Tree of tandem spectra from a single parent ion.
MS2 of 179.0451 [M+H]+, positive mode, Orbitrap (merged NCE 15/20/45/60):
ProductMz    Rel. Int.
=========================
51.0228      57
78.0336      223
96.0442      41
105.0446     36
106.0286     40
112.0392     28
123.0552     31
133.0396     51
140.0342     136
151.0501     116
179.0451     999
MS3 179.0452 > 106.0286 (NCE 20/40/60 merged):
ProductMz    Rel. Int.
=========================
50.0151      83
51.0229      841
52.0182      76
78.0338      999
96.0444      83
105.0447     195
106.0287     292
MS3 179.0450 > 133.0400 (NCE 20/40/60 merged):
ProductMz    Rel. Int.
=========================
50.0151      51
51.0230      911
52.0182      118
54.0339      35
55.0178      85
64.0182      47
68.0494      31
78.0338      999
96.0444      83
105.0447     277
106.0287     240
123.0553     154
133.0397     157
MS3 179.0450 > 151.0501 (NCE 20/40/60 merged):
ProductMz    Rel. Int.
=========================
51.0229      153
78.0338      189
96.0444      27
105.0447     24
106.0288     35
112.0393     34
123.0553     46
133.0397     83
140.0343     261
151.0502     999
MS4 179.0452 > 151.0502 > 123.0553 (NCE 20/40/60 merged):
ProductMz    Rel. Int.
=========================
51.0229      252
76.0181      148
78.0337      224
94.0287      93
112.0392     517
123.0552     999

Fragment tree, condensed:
C8H7N2O3+ -(CH2O2)-> C7H5N2O+
C8H7N2O3+ -(CO)-> C7H7N2O2+ -(CO)-> C6H7N2O+
- What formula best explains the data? C8H6N2O3
- Annotation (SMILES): O=C(O)c1ccc2nc(O)cn2c1
